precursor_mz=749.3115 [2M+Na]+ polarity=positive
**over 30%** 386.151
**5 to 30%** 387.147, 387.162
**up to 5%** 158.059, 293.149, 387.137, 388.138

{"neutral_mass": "363.1617", "formula": "C18H25N3O3S", "fragments": "386.151 C18H25N3NaO3S+", "groups": "amide, sulfonamide, benzene ring, indole, piperidine", "name": "N-methyl-N-[1-(1-methyl-1H-indole-4-carbonyl)piperidin-4-yl]ethane-1-sulfonamide", "smiles": "C1(N(C)S(=O)(=O)CC)CCN(C(=O)c2cccc3c2ccn3C)CC1", "instrument": "Bruker timsTOF Pro 2", "collision_energy": "60 eV", "ccs": "272.7"}
